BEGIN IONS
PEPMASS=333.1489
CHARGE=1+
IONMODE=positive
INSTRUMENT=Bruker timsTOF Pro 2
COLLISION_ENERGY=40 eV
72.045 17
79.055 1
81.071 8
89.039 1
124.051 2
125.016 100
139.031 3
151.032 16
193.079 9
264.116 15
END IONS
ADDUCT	[M+H]+
NEUTRAL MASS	332.1404
FORMULA	C17H21ClN4O
GROUPS	amide; benzene ring; aryl chloride
NAME	N-{[1-(3-chlorophenyl)cyclopentyl]methyl}-3-(1H-1,2,4-triazol-1-yl)propanamide
SMILES	O=C(CCn1cncn1)NCC1(c2cccc(Cl)c2)CCCC1
